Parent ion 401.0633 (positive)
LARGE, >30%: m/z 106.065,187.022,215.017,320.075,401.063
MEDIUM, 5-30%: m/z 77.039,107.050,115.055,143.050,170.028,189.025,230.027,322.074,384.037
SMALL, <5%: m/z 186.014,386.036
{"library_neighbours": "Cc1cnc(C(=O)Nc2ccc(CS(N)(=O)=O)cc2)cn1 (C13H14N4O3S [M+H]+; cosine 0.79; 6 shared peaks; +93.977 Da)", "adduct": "[M+H]+", "neutral_mass": "400.0551", "formula": "C19H16N2O4S2", "precursor_ion": "C19H17N2O4S2+", "fragments": "384.037 C19H14NO4S2+, 320.075 C19H14NO2S+, 230.027 C12H8NO2S+, 215.017 C12H7O2S+, 187.022 C11H7OS+, 170.028 C7H8NO2S+, 107.050 C7H7O+, 106.065 C7H8N+", "diagnostic_ions": "77.039 = phenyl", "groups": "amide, sulfonamide, benzene ring, thiophene", "smiles": "NS(=O)(=O)c1ccc(CNC(=O)c2cc3c(s2)-c2ccccc2OC3)cc1", "instrument": "Bruker timsTOF Pro 2", "collision_energy": "stepped 20/40/60 eV", "ccs": "202.5"}
